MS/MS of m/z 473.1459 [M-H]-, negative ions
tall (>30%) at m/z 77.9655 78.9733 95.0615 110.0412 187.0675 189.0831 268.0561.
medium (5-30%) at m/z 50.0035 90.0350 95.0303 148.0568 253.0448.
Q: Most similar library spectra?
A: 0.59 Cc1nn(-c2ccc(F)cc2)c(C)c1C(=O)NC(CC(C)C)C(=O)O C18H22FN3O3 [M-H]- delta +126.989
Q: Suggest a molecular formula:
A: C23H24F2N4O3S
Q: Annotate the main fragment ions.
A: 268.0561 C11H11FN3O2S-; 253.0448 C11H10FN2O2S-; 189.0831 C11H10FN2-; 187.0675 C11H8FN2-; 110.0412 C6H5FN-; 95.0615 C5H7N2-; 78.9733 HNO2S-; 77.9655 NO2S-
Q: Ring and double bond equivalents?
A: 13
Q: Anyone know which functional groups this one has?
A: amide, sulfonamide, benzene ring, piperidine, pyrazole, aryl fluoride
Q: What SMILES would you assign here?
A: c1cccc(F)c1NC(=O)C1CCN(S(=O)(=O)c2c(C)nn(-c3ccc(F)cc3)c2C)CC1
Q: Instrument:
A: Orbitrap ID-X, MSn scans merged into one pseudo-MS2
Q: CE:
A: stepped or merged NCE 20/40/45/60
